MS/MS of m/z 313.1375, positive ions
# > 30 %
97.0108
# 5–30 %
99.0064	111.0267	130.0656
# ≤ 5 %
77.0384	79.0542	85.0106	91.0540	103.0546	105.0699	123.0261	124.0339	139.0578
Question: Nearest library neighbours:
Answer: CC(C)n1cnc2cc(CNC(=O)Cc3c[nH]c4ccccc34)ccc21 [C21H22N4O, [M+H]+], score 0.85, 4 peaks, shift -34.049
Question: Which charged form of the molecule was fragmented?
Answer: [M+H]+
Question: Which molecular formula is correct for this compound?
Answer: C18H20N2OS
Question: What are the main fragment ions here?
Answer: 139.0578 C8H11S+; 130.0656 C9H8N+; 97.0108 C5H5S+; 77.0384 C6H5+
Question: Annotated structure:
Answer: CC(C)C(NC(=O)Cc1c[nH]c2ccccc12)c1cccs1
Question: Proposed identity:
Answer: 2-(1H-indol-3-yl)-N-[2-methyl-1-(thiophen-2-yl)propyl]acetamide
Question: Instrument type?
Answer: Bruker timsTOF Pro 2
Question: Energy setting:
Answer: 60 eV
Question: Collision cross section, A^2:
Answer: 169.8
